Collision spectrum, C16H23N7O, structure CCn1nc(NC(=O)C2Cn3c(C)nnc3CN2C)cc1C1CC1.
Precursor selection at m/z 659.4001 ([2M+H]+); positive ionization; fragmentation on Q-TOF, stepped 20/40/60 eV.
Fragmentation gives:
strong (>30%): 330.204 [C16H24N7O+]
medium (5-30%): 151.099 [C7H11N4+] 152.118 [C8H14N3+] 176.119 [C10H14N3+]
